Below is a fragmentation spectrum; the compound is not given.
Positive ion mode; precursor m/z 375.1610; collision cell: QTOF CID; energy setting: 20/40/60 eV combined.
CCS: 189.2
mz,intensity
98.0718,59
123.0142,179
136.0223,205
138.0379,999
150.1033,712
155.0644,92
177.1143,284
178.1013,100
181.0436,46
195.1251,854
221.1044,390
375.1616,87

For [M+H]+ the neutral molecule weighs 375.1610 - 1.0073 = 374.1537.
Accurate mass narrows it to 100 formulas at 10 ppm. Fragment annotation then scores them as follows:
C14H23FN6O3S +0.2 ppm, 100%
C15H27N4O3PS -1.1 ppm, 100%
C16H27ClN4O2S -1.6 ppm, 100%
C17H22N6O2S +3.3 ppm, 100%
C13H22N6O7 -3.4 ppm, 59%
Result: C17H22N6O2S (+3.3 ppm, RDBE 10). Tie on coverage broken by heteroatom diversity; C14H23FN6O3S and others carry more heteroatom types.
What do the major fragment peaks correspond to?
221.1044 C10H13N4O2+, loss of C7H10N2S
195.1251 C9H15N4O+, loss of C8H8N2OS
177.1143 C9H13N4+, loss of C8H10N2O2S
150.1033 C8H12N3+, loss of C9H11N3O2S
138.0379 C7H8NS+, loss of C10H15N5O2
Substructures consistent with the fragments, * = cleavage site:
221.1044 *C(=O)NC1CCCN(c2ccn(C)n2)C1=O
195.1251 *NC1CCCN(c2ccn(C)n2)C1=O
138.0379 *C(c1nccs1)C1CC1
Conclusion: 3-[cyclopropyl(1,3-thiazol-2-yl)methyl]-1-[1-(1-methyl-1H-pyrazol-3-yl)-2-oxopiperidin-3-yl]urea, C17H22N6O2S, Cn1ccc(N2CCCC(NC(=O)NC(c3nccs3)C3CC3)C2=O)n1.
